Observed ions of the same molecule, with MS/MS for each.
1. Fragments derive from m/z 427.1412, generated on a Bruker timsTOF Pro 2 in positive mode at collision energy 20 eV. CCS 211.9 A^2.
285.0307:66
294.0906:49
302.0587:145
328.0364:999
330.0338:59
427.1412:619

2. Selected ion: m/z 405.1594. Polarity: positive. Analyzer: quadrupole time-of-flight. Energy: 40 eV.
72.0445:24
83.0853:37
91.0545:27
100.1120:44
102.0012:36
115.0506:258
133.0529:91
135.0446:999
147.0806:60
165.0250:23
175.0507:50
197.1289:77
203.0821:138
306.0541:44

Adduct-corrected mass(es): 404.1520 from 427.1412 as [M+Na]+; 404.1521 from 405.1594 as [M+H]+.
Formula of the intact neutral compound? C19H24N4O4S
Main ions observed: from the [M+H]+ precursor, 306.0541 C13H12N3O4S+; 197.1289 C10H17N2O2+; 175.0507 C9H7N2O2+; 115.0506 C4H7N2O2+; 100.1120 C6H14N+
SMILES: COc1ccc(-c2nnc(SC(C)C(=O)NC(=O)NC3CCCCC3)o2)cc1
